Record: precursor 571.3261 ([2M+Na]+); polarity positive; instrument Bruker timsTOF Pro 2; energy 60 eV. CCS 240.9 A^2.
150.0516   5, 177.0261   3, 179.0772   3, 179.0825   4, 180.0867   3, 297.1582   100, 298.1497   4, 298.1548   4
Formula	C16H22N2O2
Fragments	297.1582 C16H22N2NaO2+
Rdbe	7
Smiles	CC1CN(C(=O)NC2CCCOC2)C1c1ccccc1
